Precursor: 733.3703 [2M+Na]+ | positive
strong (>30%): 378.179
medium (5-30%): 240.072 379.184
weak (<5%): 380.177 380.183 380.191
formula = C20H25N3O3
instrument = Bruker timsTOF Pro 2
collision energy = 40 eV
ccs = 276.0
